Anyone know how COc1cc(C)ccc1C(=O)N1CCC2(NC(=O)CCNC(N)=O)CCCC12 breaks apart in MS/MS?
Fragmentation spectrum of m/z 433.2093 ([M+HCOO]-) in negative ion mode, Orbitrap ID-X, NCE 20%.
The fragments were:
Tall [>30%]: 344.198,44.998,387.204
Medium [5-30%]: 41.998,327.171
